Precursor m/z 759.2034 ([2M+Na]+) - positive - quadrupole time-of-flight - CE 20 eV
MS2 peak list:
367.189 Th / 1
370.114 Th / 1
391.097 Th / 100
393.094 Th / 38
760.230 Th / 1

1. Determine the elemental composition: C16H21ClN4O2S
2. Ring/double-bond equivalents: 8
